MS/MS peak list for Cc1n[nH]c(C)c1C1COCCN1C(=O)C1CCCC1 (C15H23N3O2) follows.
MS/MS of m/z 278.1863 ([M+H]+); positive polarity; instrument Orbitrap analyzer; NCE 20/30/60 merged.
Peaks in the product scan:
#Product m/z,I
41.0385,51
69.0696,591
86.0597,999
97.0757,66
139.0864,98
140.1068,166
182.1172,60
278.1863,833
